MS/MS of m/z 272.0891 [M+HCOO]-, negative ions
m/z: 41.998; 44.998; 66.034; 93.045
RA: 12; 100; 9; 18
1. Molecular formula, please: C9H13N3O4
2. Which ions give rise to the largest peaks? 93.045 C5H5N2-; 41.998 CNO-
3. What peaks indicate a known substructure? 41.998 = cyanate
4. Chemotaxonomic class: Pyrimidine 2-deoxyribonucleosides
5. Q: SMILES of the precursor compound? c1cc(N)nc(=O)n1C1CC(O)C(CO)O1
6. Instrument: Orbitrap ID-X
7. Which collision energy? NCE 60%
